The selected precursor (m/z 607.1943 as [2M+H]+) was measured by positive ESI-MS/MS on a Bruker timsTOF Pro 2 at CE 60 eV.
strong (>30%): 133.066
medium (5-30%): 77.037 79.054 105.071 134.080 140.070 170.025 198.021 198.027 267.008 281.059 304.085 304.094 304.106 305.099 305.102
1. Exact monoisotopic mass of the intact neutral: 303.0929
2. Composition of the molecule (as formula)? C16H17NO3S
3. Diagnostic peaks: 77.037 = phenyl
4. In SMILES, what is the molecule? CCc1ccc(C(=O)Nc2cccc(S(C)(=O)=O)c2)cc1
5. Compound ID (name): 4-ethyl-N-(3-methanesulfonylphenyl)benzamide
